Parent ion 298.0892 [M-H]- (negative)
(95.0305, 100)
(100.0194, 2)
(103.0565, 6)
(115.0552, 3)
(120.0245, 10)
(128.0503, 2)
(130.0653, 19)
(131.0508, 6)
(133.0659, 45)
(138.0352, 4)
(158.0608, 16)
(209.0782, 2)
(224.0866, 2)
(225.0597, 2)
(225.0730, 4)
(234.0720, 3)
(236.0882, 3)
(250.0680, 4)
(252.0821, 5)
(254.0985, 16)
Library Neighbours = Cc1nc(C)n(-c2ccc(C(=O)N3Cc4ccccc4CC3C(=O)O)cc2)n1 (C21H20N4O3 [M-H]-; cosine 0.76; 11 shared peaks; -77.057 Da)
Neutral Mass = 299.0958
Formula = C17H14FNO3
Smiles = O=C(O)c1cccc2c1CCN(C(=O)c1ccc(F)cc1)C2
Instrument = Bruker timsTOF Pro 2
Collision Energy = 40 eV
